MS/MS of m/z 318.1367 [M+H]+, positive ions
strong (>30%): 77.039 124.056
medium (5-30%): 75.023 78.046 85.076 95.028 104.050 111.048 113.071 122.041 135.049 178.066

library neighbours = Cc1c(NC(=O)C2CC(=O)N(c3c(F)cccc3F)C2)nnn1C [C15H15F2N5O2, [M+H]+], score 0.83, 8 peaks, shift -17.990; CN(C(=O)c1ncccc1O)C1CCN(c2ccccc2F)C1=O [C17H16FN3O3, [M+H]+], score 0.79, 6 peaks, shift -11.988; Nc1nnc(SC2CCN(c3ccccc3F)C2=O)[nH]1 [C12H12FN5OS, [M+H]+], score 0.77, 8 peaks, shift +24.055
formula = C15H16FN5O2
diagnostic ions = 77.039 = phenyl
smiles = Cc1c(NC(=O)C2CC(=O)N(c3ccccc3F)C2)nnn1C
instrument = Bruker timsTOF Pro 2
collision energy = 60 eV
ccs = 170.6
